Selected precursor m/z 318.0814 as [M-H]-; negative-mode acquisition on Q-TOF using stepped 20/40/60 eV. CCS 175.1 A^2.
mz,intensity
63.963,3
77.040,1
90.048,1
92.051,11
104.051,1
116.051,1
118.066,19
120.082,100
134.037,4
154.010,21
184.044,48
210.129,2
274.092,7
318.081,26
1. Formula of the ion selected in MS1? C16H16NO4S-
2. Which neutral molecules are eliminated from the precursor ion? CO2 (carbon dioxide) to 274.092
3. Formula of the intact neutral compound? C16H17NO4S
4. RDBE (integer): 9
5. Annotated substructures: carboxylic acid, aniline nitrogen, sulfonamide, benzene ring
6. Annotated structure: CCN(c1ccccc1)S(=O)(=O)c1cc(C(=O)O)ccc1C
